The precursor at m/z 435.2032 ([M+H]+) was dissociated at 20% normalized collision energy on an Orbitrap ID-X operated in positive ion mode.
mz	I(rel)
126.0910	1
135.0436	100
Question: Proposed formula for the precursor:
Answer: C24H27N4O4+
Question: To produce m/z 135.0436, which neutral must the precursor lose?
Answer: C16H20N4O2
Question: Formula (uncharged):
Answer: C24H26N4O4
Question: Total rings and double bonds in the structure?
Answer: 14
Question: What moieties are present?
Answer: urea; benzene ring; piperidine
Question: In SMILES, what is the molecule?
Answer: c1ccc(-c2noc(CC3CCCN(C(=O)NCc4ccc5c(c4)OCO5)C3)n2)c(C)c1
